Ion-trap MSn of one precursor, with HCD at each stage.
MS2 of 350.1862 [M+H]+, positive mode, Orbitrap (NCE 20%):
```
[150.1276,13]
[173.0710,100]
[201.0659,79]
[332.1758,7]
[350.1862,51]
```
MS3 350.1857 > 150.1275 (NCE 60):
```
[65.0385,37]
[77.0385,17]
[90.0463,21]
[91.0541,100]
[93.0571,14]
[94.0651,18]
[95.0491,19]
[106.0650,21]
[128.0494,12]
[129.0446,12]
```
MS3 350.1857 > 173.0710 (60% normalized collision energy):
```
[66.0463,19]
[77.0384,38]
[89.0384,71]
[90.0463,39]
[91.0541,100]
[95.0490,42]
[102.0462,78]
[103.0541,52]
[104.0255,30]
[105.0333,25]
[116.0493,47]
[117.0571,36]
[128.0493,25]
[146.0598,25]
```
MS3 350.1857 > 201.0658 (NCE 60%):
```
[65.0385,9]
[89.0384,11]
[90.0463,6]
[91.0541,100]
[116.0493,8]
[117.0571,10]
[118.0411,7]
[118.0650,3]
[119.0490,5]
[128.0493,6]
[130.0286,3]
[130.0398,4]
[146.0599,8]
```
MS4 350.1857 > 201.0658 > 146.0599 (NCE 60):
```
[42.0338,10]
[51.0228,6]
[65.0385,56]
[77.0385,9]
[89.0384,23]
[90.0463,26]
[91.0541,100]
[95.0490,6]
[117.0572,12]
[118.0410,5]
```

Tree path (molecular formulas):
C21H24N3O2+ -(C11H8N2O2)-> C10H16N+
C21H24N3O2+ -(C11H15NO)-> C10H9N2O+
C21H24N3O2+ -(C10H15N)-> C11H9N2O2+ -(C2HNO)-> C9H8NO+
Neutral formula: C21H23N3O2. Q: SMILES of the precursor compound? c1(CC(=O)Nc2ccc(CCCC)cc2)nn(C)c(=O)c2ccccc12.
